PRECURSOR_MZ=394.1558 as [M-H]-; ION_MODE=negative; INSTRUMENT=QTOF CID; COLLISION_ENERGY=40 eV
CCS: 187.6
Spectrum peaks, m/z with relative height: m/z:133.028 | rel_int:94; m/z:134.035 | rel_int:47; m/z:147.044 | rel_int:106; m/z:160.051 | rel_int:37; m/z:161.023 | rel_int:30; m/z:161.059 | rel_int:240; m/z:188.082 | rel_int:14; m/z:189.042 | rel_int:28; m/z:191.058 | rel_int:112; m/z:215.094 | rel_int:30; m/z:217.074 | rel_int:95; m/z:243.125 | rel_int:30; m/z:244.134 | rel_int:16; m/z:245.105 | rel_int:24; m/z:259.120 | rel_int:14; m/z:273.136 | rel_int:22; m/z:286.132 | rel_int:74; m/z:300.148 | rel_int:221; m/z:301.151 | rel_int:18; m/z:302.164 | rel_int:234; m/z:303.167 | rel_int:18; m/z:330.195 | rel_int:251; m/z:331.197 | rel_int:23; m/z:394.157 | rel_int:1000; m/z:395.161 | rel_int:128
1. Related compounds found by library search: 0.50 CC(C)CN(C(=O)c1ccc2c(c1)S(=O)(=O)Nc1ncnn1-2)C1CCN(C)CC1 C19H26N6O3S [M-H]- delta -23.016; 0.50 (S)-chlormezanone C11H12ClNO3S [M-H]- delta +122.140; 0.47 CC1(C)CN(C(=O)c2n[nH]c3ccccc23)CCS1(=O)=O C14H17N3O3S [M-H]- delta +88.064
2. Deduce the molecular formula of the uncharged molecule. C17H25N5O4S
3. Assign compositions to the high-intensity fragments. 302.164 C15H20N5O2-; 300.148 C15H18N5O2-; 286.132 C14H16N5O2-; 243.125 C13H15N4O-; 217.074 C10H9N4O2-; 215.094 C11H11N4O-; 191.058 C8H7N4O2-; 134.035 C6H4N3O-
4. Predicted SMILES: CCS(=O)(=O)N1CCC(C(C)N(C)C(=O)c2ccc3[nH]c(=O)[nH]c3n2)CC1
